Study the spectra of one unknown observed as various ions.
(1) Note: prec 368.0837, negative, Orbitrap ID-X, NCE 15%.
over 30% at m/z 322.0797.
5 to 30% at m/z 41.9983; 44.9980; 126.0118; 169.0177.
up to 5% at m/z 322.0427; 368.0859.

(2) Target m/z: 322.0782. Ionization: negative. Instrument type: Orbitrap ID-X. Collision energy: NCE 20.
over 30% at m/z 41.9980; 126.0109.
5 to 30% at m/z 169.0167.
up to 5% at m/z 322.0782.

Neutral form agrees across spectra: 323.0855 from 368.0837 as [M+HCOO]-; 323.0855 from 322.0782 as [M-H]-.
1. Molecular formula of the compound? C15H18ClN3OS
2. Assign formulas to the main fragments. from the [M-H]- precursor, 169.0167 C7H6ClN2O-, 126.0109 C6H5ClN-, 41.9980 CNO-
3. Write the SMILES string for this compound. CN(C)C(CNC(=O)Nc1ccc(Cl)cc1)c1cccs1
